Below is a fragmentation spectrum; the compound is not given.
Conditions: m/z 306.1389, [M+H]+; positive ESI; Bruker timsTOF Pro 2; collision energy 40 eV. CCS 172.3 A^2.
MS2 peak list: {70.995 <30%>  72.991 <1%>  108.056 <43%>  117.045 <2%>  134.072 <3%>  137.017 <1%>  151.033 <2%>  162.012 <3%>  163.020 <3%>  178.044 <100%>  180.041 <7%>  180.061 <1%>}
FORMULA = C14H19N5OS
SMILES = CC(=O)N1CCN(Cc2csc(-c3cnn(C)c3)n2)CC1
